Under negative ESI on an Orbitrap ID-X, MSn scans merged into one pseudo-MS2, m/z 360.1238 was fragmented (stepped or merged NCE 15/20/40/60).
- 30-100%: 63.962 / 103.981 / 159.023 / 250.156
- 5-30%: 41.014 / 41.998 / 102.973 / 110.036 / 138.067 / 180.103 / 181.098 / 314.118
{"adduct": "[M+HCOO]-", "candidate_formulas": "C13H18F5NO2 (-0.5 ppm), C13H21N3O4S (+1.0 ppm), C16H18ClN5 (+1.7 ppm), C14H17N7S (-3.2 ppm), C10H19F2N3O6 (+4.5 ppm); 23 CHNOPSFCl formulas within 5 ppm", "formula": "C13H21N3O4S", "fragments": "314.118 C13H20N3O4S-; 181.098 C9H13N2O2-; 180.103 C10H14NO2-; 159.023 C5H7N2O2S-; 103.981 C2H2NO2S-; 102.973 C2HNO2S-; 63.962 O2S-; 41.014 CHN2-", "smiles": "CC1CCC(O)(c2nc(CS(=O)(=O)NC3CC3)no2)CC1"}
